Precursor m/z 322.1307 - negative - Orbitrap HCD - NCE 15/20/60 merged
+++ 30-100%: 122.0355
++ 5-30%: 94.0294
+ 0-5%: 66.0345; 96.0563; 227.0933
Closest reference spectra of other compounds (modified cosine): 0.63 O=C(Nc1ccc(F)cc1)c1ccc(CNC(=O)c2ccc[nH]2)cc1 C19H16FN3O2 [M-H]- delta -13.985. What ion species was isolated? [M-H]-. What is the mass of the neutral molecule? 323.1382. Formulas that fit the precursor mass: C9H18F5N5O2 (-0.3 ppm), C17H17N5O2 (-0.8 ppm), C14H21ClF3N3 (+1.1 ppm), C9H19ClFN9O (-1.7 ppm), C12H17F4N5O (+3.3 ppm); 17 CHNOPSFCl formulas within 5 ppm. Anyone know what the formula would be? C17H17N5O2. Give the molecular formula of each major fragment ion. 122.0355 C5H4N3O-; 96.0563 C4H6N3-; 94.0294 C5H4NO-; 66.0345 C4H4N-. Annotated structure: Cc1cn[nH]c1NC(=O)Nc1ccc(Cn2ccccc2=O)cc1.
